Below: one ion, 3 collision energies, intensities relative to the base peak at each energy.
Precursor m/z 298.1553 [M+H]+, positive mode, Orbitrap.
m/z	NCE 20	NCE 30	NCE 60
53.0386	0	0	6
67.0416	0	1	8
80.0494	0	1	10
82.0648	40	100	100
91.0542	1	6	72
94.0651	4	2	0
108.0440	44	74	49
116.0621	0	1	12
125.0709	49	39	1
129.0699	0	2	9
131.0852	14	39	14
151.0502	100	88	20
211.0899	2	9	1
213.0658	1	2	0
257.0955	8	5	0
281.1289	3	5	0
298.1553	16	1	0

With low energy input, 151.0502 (C7H7N2O2+) is the prominent product ion; with high energy input, 82.0648 (C5H8N+) is.
{"fragments": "151.0502 C7H7N2O2+, 131.0852 C10H11+, 125.0709 C6H9N2O+, 116.0621 C9H8+, 108.0440 C6H6NO+, 91.0542 C7H7+, 82.0648 C5H8N+", "formula": "C17H19N3O2", "smiles": "Cn1cc(C(N)=O)cc1C(=O)NCC1CC1c1ccccc1"}
